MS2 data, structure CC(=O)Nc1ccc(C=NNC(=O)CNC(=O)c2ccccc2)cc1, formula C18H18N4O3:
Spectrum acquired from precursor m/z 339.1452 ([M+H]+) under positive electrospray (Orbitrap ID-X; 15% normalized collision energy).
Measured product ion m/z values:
105.033	5	C7H5O+
134.060	5	C8H8NO+
162.055	15	C9H8NO2+
178.097	100	C9H12N3O+
339.145	4	C18H19N4O3+
